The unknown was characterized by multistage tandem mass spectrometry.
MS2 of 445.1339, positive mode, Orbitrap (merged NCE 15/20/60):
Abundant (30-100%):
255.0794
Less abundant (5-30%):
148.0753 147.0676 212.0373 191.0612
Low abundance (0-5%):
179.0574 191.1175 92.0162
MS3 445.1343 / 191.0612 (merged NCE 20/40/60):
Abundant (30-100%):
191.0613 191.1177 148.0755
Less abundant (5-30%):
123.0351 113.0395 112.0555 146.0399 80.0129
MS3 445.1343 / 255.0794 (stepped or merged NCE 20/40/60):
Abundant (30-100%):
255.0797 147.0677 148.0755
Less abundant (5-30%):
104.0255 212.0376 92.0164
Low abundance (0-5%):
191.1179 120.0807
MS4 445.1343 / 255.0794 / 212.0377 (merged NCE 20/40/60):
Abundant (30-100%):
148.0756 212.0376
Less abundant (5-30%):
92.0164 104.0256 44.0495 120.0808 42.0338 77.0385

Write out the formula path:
C21H22FN4O4S+, minus C10H7FN2O gives C11H15N2O3S+, minus C2H5N gives C9H10NO3S+
Question: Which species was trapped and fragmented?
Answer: [M+H]+
Question: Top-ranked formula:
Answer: C21H21FN4O4S
Question: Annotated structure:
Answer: C(=O)(NCCOc1ccc(-c2ccc(F)cc2)nn1)c1ccc(S(=O)(=O)N(C)C)cc1
